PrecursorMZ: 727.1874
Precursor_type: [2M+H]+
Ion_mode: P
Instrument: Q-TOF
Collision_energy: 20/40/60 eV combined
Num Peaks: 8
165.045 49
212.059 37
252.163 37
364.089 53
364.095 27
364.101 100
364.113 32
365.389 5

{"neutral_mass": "363.0905", "precursor_ion": "C36H39Cl4N6O2+", "fragments": "212.059 C9H11ClN3O+", "formula": "C18H19Cl2N3O", "rdbe": "10", "groups": "amide; benzene ring; pyrimidine; aryl chloride", "smiles": "CC(C)c1ncc(Cl)c(C(=O)N2CC(Cc3ccccc3Cl)C2)n1"}
